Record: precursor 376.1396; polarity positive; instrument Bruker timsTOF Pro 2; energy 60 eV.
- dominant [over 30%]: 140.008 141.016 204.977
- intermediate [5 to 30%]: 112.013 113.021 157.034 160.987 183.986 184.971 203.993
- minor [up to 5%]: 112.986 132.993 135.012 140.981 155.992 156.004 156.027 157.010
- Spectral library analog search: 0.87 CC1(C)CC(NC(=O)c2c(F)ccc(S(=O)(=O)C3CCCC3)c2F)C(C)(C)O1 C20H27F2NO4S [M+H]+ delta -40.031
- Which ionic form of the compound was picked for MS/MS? [M+H]+
- Formula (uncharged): C17H23F2NO4S
- To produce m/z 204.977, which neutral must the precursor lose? C10H21NO
- What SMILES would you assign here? CCC(O)CCNC(=O)c1c(F)ccc(S(=O)(=O)C2CCCC2)c1F
